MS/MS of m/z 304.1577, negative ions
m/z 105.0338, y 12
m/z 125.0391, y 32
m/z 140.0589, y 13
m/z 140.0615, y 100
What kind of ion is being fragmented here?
[M-H]-
What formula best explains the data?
C15H20FN5O
Annotated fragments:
140.0615 C6H7FN3-
Suggested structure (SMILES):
CCc1ncnc(NCC2CCOC2c2ccnn2C)c1F
Instrument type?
Bruker timsTOF Pro 2
Energy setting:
60 eV
Collision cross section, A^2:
172.9
